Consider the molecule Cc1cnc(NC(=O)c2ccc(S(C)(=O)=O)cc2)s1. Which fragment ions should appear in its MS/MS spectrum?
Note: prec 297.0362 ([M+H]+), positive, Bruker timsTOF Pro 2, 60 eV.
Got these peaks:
strong (>30%): 92.0263 93.0341 104.0264 [C7H4O+] 121.0292
medium (5-30%): 65.0390 76.0311 [C6H4+] 77.0389 [C6H5+] 79.0541 [C6H7+] 109.0113 [C6H5S+] 120.0210 200.0401
weak (<5%): 75.0234 [C6H3+] 81.0334 91.0545 110.0190 [C6H6S+] 183.0129
